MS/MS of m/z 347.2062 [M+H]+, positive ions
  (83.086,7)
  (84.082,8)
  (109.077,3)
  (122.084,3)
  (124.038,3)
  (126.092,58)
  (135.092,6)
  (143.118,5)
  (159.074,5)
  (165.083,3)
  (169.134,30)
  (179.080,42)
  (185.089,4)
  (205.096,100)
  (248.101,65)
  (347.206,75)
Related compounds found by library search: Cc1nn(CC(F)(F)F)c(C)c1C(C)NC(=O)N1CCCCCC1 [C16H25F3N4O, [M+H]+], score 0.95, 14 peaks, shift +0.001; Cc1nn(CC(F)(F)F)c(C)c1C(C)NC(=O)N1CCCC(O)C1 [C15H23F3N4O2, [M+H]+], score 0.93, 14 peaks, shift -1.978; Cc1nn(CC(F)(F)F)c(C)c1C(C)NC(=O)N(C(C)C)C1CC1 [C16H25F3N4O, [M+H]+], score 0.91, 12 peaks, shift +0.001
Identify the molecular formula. C16H25F3N4O
PRECURSOR_FORMULA: C16H26F3N4O+
Anyone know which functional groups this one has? urea; pyrrolidine; pyrazole; trifluoromethyl
Canonical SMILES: Cc1nn(CC(F)(F)F)c(C)c1C(C)NC(=O)N1CCCC1(C)C
Instrument: Bruker timsTOF Pro 2
CE: 20/40/60 eV combined
CCS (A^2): 180.1
